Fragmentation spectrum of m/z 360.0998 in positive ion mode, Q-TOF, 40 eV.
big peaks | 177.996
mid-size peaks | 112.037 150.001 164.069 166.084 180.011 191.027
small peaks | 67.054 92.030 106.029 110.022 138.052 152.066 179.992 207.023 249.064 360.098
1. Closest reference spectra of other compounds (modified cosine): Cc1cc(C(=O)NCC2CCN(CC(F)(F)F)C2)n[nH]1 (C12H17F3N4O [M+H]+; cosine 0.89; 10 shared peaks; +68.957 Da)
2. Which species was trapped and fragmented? [M+H]+
3. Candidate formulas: C15H16F3N3O2S (+2.8 ppm), C12H15ClF5N5 (-3.0 ppm), C11H19ClFN3O7 (+8.3 ppm), C14H15F6NO3 (-8.6 ppm), C16H22ClNO4S (-9.1 ppm); 108 CHNOPSFCl formulas within 10 ppm
4. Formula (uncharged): C15H16F3N3O2S
5. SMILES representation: O=C(NCC1CCN(CC(F)(F)F)C1)c1csc(-c2ccoc2)n1
